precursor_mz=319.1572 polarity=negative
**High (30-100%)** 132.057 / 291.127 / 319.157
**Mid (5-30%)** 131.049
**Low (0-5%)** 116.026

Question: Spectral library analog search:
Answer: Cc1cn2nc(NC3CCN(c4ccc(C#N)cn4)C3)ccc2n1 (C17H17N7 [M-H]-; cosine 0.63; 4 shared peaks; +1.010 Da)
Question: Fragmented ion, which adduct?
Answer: [M-H]-
Question: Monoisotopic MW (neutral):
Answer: 320.1637
Question: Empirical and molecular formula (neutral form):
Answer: C19H20N4O
Question: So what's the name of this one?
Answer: 2-methyl-N-[(1-phenylcyclobutyl)methyl]-3H-imidazo[4,5-b]pyridine-7-carboxamide
Question: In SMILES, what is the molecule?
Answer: Cc1nc2c(C(=O)NCC3(c4ccccc4)CCC3)ccnc2[nH]1
Question: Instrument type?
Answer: Bruker timsTOF Pro 2
Question: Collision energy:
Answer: 20/40/60 eV combined
Question: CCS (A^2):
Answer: 179.8
